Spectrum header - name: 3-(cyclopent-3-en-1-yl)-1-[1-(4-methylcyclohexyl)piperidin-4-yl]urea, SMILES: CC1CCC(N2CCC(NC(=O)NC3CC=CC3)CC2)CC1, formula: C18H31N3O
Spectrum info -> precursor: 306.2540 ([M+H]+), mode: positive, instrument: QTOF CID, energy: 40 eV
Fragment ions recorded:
69.070 4
82.066 4
84.081 100
97.102 35
101.108 27
127.088 47
180.175 47
193.133 4
197.202 7
223.181 21
306.254 10
Collision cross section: 178.0
